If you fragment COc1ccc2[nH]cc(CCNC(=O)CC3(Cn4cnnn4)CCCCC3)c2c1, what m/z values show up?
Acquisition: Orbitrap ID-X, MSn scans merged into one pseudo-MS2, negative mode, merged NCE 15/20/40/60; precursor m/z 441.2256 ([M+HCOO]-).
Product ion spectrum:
Less abundant (5-30%)	41.0142, 41.9981 [CNO-], 144.0452 [C9H6NO-], 157.0525, 189.1026 [C11H13N2O-], 194.1289, 352.0831, 367.0948
Abundant (above 30% of base peak)	151.0060, 194.0113, 367.2117, 395.2174 [C21H27N6O2-]
